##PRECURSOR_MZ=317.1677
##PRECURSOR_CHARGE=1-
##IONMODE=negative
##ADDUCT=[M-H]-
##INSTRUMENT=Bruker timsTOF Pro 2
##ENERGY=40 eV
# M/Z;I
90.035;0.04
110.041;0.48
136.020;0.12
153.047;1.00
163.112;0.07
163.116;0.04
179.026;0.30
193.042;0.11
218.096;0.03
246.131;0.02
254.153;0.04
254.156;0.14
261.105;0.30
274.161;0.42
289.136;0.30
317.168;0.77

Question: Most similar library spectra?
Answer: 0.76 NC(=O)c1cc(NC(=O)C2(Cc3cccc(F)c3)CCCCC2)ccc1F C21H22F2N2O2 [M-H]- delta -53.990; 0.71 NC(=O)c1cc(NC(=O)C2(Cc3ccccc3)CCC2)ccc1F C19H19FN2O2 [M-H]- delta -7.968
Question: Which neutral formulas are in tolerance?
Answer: C11H23FN8S (-0.2 ppm), C15H24F2N2O3 (-1.6 ppm), C18H23FN2O2 (+1.9 ppm), C13H24ClFN6 (+4.6 ppm); 24 CHNOPSFCl formulas within 10 ppm
Question: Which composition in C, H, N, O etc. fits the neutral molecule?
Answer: C18H23FN2O2
Question: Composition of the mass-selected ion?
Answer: C18H22FN2O2-
Question: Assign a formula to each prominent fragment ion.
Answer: 289.136 C16H18FN2O2-; 274.161 C17H21FNO-; 261.105 C14H14FN2O2-; 193.042 C9H6FN2O2-; 179.026 C8H4FN2O2-; 163.112 C11H15O-; 153.047 C7H6FN2O-; 110.041 C6H5FN-
Question: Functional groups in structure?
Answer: amide, benzene ring, aryl fluoride
Question: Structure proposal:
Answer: NC(=O)c1cc(NC(=O)CC(C2CCC2)C2CCC2)ccc1F
